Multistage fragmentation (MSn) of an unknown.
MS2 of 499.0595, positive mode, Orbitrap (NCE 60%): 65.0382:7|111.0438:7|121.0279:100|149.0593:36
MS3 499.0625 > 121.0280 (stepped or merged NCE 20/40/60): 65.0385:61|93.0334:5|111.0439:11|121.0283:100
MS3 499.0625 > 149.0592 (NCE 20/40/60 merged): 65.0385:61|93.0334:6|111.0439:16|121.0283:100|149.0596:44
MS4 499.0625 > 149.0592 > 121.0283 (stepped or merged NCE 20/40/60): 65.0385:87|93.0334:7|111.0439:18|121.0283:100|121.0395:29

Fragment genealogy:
C21H24IO6+ -(C14H19IO4)-> C7H5O2+
C21H24IO6+ -(C12H15IO4)-> C9H9O2+ -(C2H4)-> C7H5O2+
1. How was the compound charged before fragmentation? [M+H]+
2. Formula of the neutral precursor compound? C21H23IO6
3. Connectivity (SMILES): CCOc1ccc(C(=O)Oc2c(I)c(OCC)cc(OCC)c2C(C)=O)cc1
